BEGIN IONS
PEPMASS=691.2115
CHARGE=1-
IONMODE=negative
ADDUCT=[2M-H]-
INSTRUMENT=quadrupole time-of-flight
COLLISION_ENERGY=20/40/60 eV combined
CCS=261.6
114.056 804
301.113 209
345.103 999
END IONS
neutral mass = 346.1100
formula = C16H18N4O3S
fragments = 301.113 C15H17N4OS-, 114.056 C5H8NO2-
rdbe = 10
smiles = Cc1cc(C)cc(-c2nnc(NC(=O)N3CCC(C(=O)O)C3)s2)c1
name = 1-{[5-(3,5-dimethylphenyl)-1,3,4-thiadiazol-2-yl]carbamoyl}pyrrolidine-3-carboxylic acid
